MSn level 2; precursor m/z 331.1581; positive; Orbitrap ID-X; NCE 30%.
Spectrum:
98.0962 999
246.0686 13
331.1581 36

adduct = [M+H]+
candidate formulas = C9H26N6O3S2 (+0.1 ppm), C16H24ClFN2O2 (-0.6 ppm), C19H23ClN2O (+2.8 ppm); 23 CHNOPSFCl formulas within 5 ppm
formula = C19H23ClN2O
precursor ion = C19H24ClN2O+
fragments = 98.0962 C6H12N+
class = Substituted pyrroles
smiles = Cc1cc(C(=O)CN2CCCCC2)c(C)n1-c1ccc(Cl)cc1
